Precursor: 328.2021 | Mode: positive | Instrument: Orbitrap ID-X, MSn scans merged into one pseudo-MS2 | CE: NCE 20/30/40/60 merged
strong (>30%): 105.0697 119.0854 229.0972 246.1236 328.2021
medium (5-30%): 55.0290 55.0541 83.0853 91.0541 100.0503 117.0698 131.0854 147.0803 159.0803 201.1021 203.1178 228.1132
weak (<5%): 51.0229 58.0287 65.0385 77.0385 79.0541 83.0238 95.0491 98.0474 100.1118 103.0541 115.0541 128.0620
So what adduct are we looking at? [M+H]+. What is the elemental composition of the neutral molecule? C19H25N3O2. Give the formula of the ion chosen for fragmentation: C19H26N3O2+. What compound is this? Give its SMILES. Cc1cccc(CCc2nc(CC(=O)NC3CCCCC3)no2)c1.
